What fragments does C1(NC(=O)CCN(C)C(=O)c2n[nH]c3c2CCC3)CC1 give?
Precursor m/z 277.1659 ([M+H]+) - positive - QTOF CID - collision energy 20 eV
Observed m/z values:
pk 112.0764 3.6 "C6H10NO+"
pk 135.0560 24.0 "C7H7N2O+"
pk 143.1187 4.0 "C7H15N2O+"
pk 148.0878 11.7 "C8H10N3+"
pk 166.0984 25.8 "C8H12N3O+"
pk 178.0982 44.5 "C9H12N3O+"
pk 220.1088 100.0 "C11H14N3O2+"
pk 277.1668 6.6 "C14H21N4O2+"
